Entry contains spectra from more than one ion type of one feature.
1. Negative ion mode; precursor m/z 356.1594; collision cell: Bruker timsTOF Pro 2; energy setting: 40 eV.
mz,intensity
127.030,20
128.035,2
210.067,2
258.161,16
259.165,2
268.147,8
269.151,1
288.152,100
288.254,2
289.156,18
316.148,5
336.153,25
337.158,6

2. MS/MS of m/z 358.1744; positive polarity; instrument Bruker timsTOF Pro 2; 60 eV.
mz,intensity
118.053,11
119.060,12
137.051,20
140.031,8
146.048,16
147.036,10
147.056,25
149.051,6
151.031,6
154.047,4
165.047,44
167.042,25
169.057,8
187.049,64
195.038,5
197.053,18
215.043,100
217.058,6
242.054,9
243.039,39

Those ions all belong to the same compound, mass 357.1667 from 356.1594 as [M-H]-, 357.1671 from 358.1744 as [M+H]+.
FORMULA: C17H22F3N3O2
FRAGMENTS: from the [M+H]+ precursor, 243.039 C10H6F3N2O2+; 215.043 C9H6F3N2O+; 197.053 C9H7F2N2O+; 187.049 C8H6F3N2+; 146.048 C8H6N2O+
SMILES: CCC(C)CN(CC)C(=O)c1ccc2[nH]c(=O)n(CC(F)(F)F)c2c1
NAME: N-ethyl-N-(2-methylbutyl)-2-oxo-3-(2,2,2-trifluoroethyl)-2,3-dihydro-1H-1,3-benzodiazole-5-carboxamide
